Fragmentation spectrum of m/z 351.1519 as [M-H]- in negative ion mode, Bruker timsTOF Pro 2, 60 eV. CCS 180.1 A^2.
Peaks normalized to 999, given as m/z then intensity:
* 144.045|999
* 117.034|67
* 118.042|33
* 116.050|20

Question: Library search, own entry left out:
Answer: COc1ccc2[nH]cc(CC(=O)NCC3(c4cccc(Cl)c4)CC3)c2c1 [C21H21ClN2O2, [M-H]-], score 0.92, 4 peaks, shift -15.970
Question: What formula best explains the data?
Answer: C21H21FN2O2
Question: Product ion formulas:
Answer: 144.045 C9H6NO-, 117.034 C8H5O-
Question: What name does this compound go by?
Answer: N-{[1-(2-fluorophenyl)cyclopropyl]methyl}-2-(5-methoxy-1H-indol-3-yl)acetamide
Question: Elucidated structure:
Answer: COc1ccc2[nH]cc(CC(=O)NCC3(c4ccccc4F)CC3)c2c1
